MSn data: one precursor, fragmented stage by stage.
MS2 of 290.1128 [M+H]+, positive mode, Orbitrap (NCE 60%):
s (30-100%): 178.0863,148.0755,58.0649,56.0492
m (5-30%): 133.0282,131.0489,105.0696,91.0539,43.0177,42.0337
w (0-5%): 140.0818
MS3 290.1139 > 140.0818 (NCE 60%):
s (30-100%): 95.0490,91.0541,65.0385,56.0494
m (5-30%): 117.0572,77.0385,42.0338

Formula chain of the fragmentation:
C14H16N3O4+ -(C8H6O3)-> C6H10N3O+
Q: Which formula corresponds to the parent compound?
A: C14H15N3O4
Q: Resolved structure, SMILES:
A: Cc1nc(CN2CCOc3ccccc3C2C(=O)O)no1
